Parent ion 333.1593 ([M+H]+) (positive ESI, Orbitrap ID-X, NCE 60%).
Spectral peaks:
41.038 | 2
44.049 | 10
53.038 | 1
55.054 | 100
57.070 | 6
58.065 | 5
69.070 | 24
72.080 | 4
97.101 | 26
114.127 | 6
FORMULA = C13H24N4O4S
SMILES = CC(C)CC(C)(CN)NS(=O)(=O)c1cn(C)c(=O)n(C)c1=O
